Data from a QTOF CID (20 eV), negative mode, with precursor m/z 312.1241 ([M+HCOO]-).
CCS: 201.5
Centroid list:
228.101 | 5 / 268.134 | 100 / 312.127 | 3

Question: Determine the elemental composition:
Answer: C14H18FNO3
Question: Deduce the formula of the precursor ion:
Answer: C15H19FNO5-
Question: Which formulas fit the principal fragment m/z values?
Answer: 268.134 C14H19FNO3-, 228.101 C14H14NO2-
Question: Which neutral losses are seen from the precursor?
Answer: CO2 (carbon dioxide) to 268.134
Question: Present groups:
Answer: carboxylic acid, tertiary amine, benzene ring, piperidine, aryl fluoride
Question: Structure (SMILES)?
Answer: C1(C(=O)O)CCCN(CCOc2ccc(F)cc2)C1
Question: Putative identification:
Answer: 1-[2-(4-fluorophenoxy)ethyl]piperidine-3-carboxylic acid
